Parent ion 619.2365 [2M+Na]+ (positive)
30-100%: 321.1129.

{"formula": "C16H15FN4O", "instrument": "Bruker timsTOF Pro 2", "collision_energy": "20 eV", "ccs": "230.6"}
